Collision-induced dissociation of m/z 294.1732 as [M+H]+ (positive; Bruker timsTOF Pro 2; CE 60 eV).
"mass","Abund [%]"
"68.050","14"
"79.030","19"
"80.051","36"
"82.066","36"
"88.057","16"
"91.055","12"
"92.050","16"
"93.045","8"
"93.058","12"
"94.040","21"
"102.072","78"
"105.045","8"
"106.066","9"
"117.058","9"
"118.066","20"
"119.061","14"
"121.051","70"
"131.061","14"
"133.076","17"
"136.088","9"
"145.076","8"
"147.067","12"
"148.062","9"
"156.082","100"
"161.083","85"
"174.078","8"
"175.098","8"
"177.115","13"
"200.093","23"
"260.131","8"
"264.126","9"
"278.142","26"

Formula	C14H20FN5O
Smiles	CC(C)(C)c1nnc2ccc(N3CC(F)CC3CO)nn12
Name	[(2S,4S)-1-{3-tert-butyl-[1,2,4]triazolo[4,3-b]pyridazin-6-yl}-4-fluoropyrrolidin-2-yl]methanol
